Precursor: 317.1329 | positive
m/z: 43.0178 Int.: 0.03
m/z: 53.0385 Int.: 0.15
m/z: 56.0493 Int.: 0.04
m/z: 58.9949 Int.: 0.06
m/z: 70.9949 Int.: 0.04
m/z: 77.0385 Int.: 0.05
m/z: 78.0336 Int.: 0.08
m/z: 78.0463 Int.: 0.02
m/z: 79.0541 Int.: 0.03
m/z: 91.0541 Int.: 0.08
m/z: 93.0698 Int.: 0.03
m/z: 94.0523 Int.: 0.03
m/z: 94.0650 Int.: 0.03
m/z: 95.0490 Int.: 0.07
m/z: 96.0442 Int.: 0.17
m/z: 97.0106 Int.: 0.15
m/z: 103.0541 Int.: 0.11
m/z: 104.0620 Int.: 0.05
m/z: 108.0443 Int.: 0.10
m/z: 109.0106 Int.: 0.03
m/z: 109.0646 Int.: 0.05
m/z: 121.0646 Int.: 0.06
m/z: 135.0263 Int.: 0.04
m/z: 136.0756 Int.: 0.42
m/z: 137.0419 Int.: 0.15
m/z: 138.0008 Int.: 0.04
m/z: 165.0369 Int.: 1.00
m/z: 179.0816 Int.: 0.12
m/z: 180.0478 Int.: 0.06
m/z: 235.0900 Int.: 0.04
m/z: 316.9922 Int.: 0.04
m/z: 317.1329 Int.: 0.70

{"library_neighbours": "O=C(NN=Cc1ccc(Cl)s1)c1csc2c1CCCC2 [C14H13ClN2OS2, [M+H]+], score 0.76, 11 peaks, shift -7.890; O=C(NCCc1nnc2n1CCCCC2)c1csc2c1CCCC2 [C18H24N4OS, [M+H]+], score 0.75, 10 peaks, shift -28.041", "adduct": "[M+H]+", "candidate_formulas": "C13H23ClF2O4 (+1.0 ppm), C14H18F6O (-1.8 ppm), C17H17F5 (+1.8 ppm), C17H20N2O2S (+3.4 ppm), C9H16F4N6O2 (-4.6 ppm); 25 CHNOPSFCl formulas within 5 ppm", "formula": "C17H20N2O2S", "fragments": "165.0369 C9H9OS+, 136.0756 C8H10NO+, 97.0106 C5H5S+", "rdbe": "9", "smiles": "CCC(=NNC(=O)c1csc2c1CCCC2)c1ccc(C)o1", "instrument": "Orbitrap ID-X, MSn scans merged into one pseudo-MS2", "collision_energy": "stepped or merged NCE 20/30/40/60"}
